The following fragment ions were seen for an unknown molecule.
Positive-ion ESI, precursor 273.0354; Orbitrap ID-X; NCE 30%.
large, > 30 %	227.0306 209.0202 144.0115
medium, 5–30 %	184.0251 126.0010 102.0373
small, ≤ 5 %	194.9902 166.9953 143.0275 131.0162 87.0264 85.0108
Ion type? [M+H]+. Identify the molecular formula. C10H12N2O3S2. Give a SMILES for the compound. Cc1nc(C(=O)NC2(C(=O)O)CCSC2)cs1.
